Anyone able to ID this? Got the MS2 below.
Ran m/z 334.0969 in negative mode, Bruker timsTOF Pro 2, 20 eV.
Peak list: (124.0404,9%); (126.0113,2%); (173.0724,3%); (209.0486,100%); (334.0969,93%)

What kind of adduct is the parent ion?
[M-H]-
What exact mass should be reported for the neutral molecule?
335.1037
What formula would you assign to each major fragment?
209.0486 C10H10ClN2O-, 124.0404 C6H6NO2-
Name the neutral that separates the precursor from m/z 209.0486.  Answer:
C6H7NO2
Composition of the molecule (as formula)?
C16H18ClN3O3
rdbe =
9
Substructures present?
amide; benzene ring; aryl chloride
Give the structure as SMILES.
C1CC1C(=O)NCC(=O)Nc1ccc(C(=O)NC2CC2)c(Cl)c1
